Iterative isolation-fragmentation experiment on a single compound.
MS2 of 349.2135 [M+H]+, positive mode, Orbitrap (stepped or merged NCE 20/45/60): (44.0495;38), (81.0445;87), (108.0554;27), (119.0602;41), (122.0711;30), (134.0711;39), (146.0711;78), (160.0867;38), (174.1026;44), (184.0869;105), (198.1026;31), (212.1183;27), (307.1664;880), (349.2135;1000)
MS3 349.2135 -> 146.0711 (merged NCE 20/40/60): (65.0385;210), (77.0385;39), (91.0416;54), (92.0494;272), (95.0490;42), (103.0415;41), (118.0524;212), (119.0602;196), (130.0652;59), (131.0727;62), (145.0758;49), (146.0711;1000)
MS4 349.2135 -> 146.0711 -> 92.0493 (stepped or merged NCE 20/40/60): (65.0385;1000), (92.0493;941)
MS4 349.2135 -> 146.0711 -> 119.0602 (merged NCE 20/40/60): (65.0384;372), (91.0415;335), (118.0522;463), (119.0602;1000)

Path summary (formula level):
C20H25N6+ -(C12H17N3)-> C8H8N3+ -(C2H2N2)-> C6H6N+
C20H25N6+ -(C12H17N3)-> C8H8N3+ -(CHN)-> C7H7N2+
Formula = C20H24N6
Smiles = CC(C)n1c(N2CC3CN(c4ccncn4)CC3C2)nc2ccccc21
